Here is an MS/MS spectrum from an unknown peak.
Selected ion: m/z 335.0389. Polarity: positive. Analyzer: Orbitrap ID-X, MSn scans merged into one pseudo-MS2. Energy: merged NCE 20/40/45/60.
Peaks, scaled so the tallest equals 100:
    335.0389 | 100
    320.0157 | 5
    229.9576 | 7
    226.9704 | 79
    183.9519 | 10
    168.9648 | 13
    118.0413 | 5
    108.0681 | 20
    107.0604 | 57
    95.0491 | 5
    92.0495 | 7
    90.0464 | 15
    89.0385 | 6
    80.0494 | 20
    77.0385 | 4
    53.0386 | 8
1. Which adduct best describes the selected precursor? [M+H]+
2. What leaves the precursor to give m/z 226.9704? C6H8N2
3. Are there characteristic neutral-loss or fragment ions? 77.0385 = phenyl
4. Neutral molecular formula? C15H15BrN2O2
5. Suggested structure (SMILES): COc1c(C)cc(Br)cc1C(=O)NCc1cccnc1
